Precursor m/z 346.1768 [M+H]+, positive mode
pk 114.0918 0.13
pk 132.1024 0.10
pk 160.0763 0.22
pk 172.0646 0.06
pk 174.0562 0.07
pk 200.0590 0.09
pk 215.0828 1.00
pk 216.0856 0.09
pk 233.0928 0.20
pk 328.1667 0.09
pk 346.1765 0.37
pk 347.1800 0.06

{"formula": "C18H23N3O4", "fragments": "328.1667 C18H22N3O3+; 215.0828 C12H11N2O2+; 200.0590 C11H8N2O2+; 172.0646 C10H8N2O+; 132.1024 C6H14NO2+; 114.0918 C6H12NO+", "neutral_losses": "H2O (water) to 328.1667", "smiles": "COc1cccc(-c2nc(C(=O)N3CC(OC)CC3CO)c(C)[nH]2)c1", "instrument": "Bruker timsTOF Pro 2", "collision_energy": "stepped 20/40/60 eV", "ccs": "185.9"}
